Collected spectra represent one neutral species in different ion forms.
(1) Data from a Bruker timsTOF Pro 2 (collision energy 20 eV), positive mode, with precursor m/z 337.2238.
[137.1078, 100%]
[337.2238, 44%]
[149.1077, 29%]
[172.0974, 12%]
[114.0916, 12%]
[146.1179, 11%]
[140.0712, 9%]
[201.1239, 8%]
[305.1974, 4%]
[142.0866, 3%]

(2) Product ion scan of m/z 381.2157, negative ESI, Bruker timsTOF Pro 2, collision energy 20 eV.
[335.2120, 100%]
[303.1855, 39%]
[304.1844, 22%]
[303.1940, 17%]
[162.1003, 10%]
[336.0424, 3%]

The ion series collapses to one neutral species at 336.2165 from 337.2238 as [M+H]+; 336.2175 from 381.2157 as [M+HCOO]-.
{"formula": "C17H28N4O3", "fragments": "from the [M+H]+ precursor, 172.0974 C8H14NO3+; 149.1077 C9H13N2+; 146.1179 C7H16NO2+; 137.1078 C8H13N2+; 114.0916 C6H12NO+", "smiles": "COC1(CO)CCCN(C(=O)NCc2c(C3CCC3)cnn2C)C1"}
